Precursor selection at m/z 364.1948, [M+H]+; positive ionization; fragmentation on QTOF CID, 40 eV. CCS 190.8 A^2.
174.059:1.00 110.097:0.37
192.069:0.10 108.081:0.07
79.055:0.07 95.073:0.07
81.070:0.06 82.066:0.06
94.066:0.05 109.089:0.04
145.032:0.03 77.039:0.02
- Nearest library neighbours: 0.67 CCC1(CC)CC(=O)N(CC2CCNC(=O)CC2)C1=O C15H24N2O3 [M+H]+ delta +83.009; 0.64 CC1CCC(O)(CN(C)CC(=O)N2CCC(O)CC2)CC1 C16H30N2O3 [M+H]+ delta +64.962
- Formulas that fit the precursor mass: C20H29NO3S (+2.0 ppm), C11H28F2N5O4P (+7.8 ppm), C16H31ClN3O2P (+9.0 ppm), C10H24F3N7O4 (+9.2 ppm); 41 CHNOPSFCl formulas within 10 ppm
- Formula: C20H29NO3S
- Key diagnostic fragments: 77.039 = phenyl
- Which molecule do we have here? 4-hydroxy-4-({1-phenyl-2-azaspiro[3.5]nonan-2-yl}methyl)-1lambda6-thiane-1,1-dione
- In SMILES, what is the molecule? OC1(CN2CC3(CCCCC3)C2c2ccccc2)CCS(=O)(=O)CC1
